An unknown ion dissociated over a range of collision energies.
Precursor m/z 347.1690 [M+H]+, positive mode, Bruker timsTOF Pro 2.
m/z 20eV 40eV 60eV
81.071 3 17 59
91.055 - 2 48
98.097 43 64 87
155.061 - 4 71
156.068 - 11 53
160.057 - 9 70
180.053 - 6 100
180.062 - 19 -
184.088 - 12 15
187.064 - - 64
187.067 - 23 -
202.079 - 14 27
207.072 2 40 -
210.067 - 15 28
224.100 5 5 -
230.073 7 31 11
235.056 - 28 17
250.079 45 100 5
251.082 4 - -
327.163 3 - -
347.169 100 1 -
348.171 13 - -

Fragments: 250.079 C12H10F2N3O+; 230.073 C12H9FN3O+; 210.067 C12H8N3O+; 207.072 C11H9F2N2+; 187.067 C11H8FN2+; 156.068 C10H8N2+; 98.097 C6H12N+; 81.071 C6H9+
Formula: C18H20F2N4O
Smiles: Cc1ccccc1-n1ncc(NC(=O)NC23CCCC2C3)c1C(F)F
